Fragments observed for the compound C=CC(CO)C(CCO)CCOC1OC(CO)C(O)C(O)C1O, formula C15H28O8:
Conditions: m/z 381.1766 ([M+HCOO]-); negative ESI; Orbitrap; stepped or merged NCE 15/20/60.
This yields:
* 44.9978 | 100
* 59.0135 | 8
* 101.0240 | 4
* 161.0451 | 8
* 317.1586 | 8
* 335.1691 | 86
* 381.1745 | 28
